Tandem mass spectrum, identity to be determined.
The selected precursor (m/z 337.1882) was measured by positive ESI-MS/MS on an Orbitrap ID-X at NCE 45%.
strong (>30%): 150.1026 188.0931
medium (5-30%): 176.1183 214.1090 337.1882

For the [M+H]+ case the neutral comes to 337.1882 - 1.0073 = 336.1809 Da.
My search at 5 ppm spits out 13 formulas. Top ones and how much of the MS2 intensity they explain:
C17H20N8 -0.5 ppm, 100%
C16H24N4O4 +3.5 ppm, 41%
C14H21FN8O -3.9 ppm, 100%
C14H26F2N4OS +4.1 ppm, 34%
C16H24F4N2O -4.6 ppm, 59%
Parsimony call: C17H20N8 (-0.5 ppm, RDBE 12) beats C14H21FN8O, which covers the fragments equally but needs more heteroatom kinds.
Top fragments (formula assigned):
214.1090 C11H12N5+, loss of C6H9N3
188.0931 C9H10N5+, loss of C8H11N3
176.1183 C10H14N3+, loss of C7H7N5
150.1026 C8H12N3+, loss of C9H9N5
Fragment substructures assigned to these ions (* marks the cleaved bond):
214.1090 *CCN(CC*)c1cc(-n2cccn2)ncn1
176.1183 *CCN(CC*)c1ncc(CC)cn1
Note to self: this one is CCc1cnc(N2CCN(c3cc(-n4cccn4)ncn3)CC2)nc1, C17H20N8.
